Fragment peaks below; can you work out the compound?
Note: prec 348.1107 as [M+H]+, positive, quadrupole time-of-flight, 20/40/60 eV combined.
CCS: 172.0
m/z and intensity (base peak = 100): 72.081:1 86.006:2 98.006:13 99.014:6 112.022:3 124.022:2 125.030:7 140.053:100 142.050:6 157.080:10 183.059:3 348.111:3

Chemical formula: C13H16F3N5OS. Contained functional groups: urea, pyrazole, thiazole, trifluoromethyl. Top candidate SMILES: CCC(C)(NC(=O)Nc1cnn(CC(F)(F)F)c1)c1nccs1.
